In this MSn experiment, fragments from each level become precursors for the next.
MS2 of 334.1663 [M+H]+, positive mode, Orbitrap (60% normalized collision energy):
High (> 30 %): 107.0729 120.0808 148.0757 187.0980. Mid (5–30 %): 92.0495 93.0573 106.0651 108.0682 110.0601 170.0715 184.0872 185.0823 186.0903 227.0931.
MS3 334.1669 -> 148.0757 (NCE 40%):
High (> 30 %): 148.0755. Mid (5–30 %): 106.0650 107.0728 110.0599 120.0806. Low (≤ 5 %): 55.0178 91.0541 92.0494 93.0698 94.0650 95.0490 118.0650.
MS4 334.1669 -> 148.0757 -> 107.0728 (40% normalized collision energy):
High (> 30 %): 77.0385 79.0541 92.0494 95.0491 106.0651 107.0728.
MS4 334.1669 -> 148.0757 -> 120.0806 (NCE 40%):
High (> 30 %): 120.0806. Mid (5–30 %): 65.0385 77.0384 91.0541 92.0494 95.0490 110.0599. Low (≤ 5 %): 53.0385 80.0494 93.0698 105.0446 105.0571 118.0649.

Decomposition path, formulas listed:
C19H20N5O+ -(C10H10N4)-> C9H10NO+ -(C2HO)-> C7H9N+
C19H20N5O+ -(C10H10N4)-> C9H10NO+ -(CO)-> C8H10N+
Question: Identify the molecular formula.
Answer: C19H19N5O
Question: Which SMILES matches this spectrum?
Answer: Cc1cncc(CCC(=O)Nc2ccc(Nc3ncccn3)cc2)c1
